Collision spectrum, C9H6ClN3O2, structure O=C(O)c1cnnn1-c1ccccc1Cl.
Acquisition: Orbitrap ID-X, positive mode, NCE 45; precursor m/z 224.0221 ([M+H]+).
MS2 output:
43.0291 / 0.11
75.0228 / 0.13 C6H3+
89.0385 / 0.32
90.0463 / 0.17
98.9996 / 0.09
110.9996 / 0.11 C6H4Cl+
112.0074 / 0.33 C6H5Cl+
117.0573 / 1.00
125.0152 / 0.35 C7H6Cl+
126.0104 / 0.11
129.0101 / 0.37
138.0105 / 0.57
139.0058 / 0.42
150.0105 / 0.12
180.0324 / 0.24 C8H7ClN3+
224.0223 / 0.18 C9H7ClN3O2+
